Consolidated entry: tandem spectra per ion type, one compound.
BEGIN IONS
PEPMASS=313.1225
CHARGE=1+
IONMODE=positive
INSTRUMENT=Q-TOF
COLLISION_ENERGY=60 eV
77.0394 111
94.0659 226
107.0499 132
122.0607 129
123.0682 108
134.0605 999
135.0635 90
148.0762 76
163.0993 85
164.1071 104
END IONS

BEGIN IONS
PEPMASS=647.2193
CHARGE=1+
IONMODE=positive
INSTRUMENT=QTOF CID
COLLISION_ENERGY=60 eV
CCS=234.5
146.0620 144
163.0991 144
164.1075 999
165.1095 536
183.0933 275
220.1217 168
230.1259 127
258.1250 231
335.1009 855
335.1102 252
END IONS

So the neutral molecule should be 312.1152 from 313.1225 as [M+H]+, 312.1150 from 647.2193 as [2M+Na]+.
formula	C14H20N2O4S
fragments	from the [2M+Na]+ precursor, 164.1075 C10H14NO+
smiles	CCS(=O)(=O)NCC(=O)N1CC(C)Oc2cc(C)ccc21
